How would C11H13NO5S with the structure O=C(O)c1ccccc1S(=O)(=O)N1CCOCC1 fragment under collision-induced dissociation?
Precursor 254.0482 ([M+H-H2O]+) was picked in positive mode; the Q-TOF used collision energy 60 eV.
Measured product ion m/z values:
strong (30-100%): [77.039]
medium (5-30%): [102.034; 91.055; 75.023; 117.057; 65.039; 76.031]
weak (0-5%): [104.026]
CCS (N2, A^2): 143.9
